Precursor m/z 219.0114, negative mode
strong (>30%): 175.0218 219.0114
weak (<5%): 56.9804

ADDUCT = [M-H]-
CANDIDATE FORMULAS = C8H6F2O5 (+1.6 ppm), C5H11Cl2FN2O2 (+2.3 ppm), C6H8F4O2S (+2.6 ppm), C4H11ClFN2O3P (+3.1 ppm), C11H8O3S (-3.4 ppm); 10 CHNOPSFCl formulas within 5 ppm
FORMULA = C11H8O3S
PRECURSOR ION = C11H7O3S-
SMILES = O=C(O)c1ccc(-c2ccc(O)cc2)s1
INSTRUMENT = Orbitrap ID-X
COLLISION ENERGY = NCE 20
